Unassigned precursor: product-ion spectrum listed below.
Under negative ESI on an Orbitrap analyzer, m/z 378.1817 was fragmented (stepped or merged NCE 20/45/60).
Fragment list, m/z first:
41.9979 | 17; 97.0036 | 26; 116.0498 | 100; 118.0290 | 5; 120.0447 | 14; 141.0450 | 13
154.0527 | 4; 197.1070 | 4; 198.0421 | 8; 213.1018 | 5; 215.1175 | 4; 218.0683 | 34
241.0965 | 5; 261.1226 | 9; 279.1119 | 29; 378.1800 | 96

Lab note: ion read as [M-H]-, so M = 378.1817 + 1.0073 = 379.1890 Da.
Neutral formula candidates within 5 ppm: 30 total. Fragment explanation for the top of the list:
C12H23F2N9O3 -0.6 ppm, 95%
C22H25N3O3 -1.6 ppm, 100%
C13H27FN7O3P -1.9 ppm, 95%
C19H26FN3O4 -4.6 ppm, 89%
Best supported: C22H25N3O3, mass error -1.6 ppm, RDBE 12.
Can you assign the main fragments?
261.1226 C14H17N2O3-, loss of C8H7N
218.0683 C11H10N2O3-, loss of C11H14N
213.1018 C13H13N2O-, loss of C9H11NO2
198.0421 C11H6N2O2-, loss of C11H18NO
141.0450 C9H5N2-, loss of C13H19NO3
120.0447 C7H6NO-, loss of C15H18N2O2
118.0290 C7H4NO-, loss of C15H20N2O2
116.0498 C8H6N-, loss of C14H18N2O3
41.9979 CNO-, loss of C21H24N2O2; cyanate
On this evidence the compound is EiM08-08769 (C22H25N3O3), SMILES COc1ccc(CNC(=O)C(NC(=O)c2cc3ccccc3[nH]2)C(C)C)cc1.
